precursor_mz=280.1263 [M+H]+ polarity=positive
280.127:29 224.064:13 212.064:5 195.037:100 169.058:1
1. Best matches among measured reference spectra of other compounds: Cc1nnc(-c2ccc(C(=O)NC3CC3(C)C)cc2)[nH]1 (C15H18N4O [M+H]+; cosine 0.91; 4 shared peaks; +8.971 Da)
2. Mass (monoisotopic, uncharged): 279.1183
3. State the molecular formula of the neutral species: C14H15F2N3O
4. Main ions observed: 224.064 C10H8F2N3O+; 212.064 C9H8F2N3O+; 195.037 C9H5F2N2O+
5. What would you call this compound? 2-(difluoromethyl)-5-(2-ethylazetidine-1-carbonyl)-1H-1,3-benzodiazole
6. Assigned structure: CCC1CCN1C(=O)c1ccc2[nH]c(C(F)F)nc2c1
7. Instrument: Bruker timsTOF Pro 2
8. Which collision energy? 20 eV
9. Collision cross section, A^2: 163.2
